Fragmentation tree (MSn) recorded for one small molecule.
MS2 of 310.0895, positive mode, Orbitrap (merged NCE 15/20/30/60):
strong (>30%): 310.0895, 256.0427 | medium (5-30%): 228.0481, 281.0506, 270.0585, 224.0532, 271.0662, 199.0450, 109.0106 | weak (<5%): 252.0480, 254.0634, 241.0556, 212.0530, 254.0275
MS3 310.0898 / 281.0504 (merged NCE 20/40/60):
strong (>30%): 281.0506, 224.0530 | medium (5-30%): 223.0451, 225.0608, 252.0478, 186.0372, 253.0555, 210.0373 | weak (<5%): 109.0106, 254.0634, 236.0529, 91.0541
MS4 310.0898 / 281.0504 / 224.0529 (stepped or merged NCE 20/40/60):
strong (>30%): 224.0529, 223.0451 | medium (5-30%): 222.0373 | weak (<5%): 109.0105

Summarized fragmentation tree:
C18H16NO2S+, minus C2H5 gives C16H11NO2S+, minus C2HO2 gives C14H10NS+
adduct: [M+H]+
formula: C18H15NO2S
smiles: C#CCOc1ccc(-c2nc3ccccc3s2)cc1OCC
